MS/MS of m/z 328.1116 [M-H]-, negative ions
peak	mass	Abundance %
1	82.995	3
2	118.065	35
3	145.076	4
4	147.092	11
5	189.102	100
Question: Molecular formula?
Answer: C17H19N3O2S
Question: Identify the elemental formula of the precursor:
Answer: C17H18N3O2S-
Question: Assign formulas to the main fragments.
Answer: 189.102 C11H13N2O-; 147.092 C9H11N2-; 145.076 C9H9N2-; 118.065 C8H8N-; 82.995 C4H3S-
Question: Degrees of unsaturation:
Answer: 10
Question: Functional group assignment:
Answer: amide, urea, benzene ring, thiophene
Question: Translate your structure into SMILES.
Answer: CC(=O)N1CCc2ccc(NC(=O)NCc3cccs3)cc2C1
Question: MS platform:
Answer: Orbitrap ID-X
Question: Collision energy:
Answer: NCE 60
